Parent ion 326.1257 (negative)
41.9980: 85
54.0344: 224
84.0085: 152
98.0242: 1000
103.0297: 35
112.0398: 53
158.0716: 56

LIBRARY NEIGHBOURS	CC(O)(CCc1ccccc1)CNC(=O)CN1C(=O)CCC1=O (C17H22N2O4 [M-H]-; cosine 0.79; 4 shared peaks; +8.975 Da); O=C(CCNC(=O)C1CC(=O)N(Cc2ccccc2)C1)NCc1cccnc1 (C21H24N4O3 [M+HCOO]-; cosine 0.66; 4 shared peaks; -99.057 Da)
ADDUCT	[M-H]-
CANDIDATE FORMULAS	C16H17N5O3 (-0.5 ppm), C11H18ClN9O (+2.1 ppm), C13H18FN5O4 (-4.0 ppm), C13H23F2NO4S (+4.3 ppm); 21 CHNOPSFCl formulas within 5 ppm
FORMULA	C16H17N5O3
FRAGMENTS	98.0242 C4H4NO2-, 84.0085 C3H2NO2-, 54.0344 C3H4N-
DIAGNOSTIC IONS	41.9980 = cyanate
RDBE	11
GROUPS	amide; imide; pyridine; pyrazole
SMILES	Cn1nc(-c2cccnc2)cc1CNC(=O)CN1C(=O)CCC1=O
INSTRUMENT	Orbitrap ID-X
COLLISION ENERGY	NCE 60%
